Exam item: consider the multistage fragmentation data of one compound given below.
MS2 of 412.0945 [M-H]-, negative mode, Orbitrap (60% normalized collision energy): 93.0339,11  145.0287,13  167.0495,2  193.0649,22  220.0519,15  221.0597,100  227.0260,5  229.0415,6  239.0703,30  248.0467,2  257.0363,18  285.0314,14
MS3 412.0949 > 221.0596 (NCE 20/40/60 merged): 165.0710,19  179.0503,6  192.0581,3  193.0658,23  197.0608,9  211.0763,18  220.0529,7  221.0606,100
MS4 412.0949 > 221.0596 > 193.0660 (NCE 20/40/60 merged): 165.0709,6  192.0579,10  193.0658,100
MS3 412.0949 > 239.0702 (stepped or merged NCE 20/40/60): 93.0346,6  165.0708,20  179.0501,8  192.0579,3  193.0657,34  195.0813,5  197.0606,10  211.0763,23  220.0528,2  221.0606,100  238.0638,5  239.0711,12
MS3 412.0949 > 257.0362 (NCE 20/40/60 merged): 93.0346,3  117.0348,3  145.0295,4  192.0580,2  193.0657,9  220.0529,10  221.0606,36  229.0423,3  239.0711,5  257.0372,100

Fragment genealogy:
C22H19ClNO5- -(C7H9NO3)-> C15H10ClO2-
Predicted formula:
C22H20ClNO5
Proposed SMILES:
C1CCOC1CN1C(=O)C(=O)C(=C(O)c2ccc(Cl)cc2)C1c1ccc(O)cc1
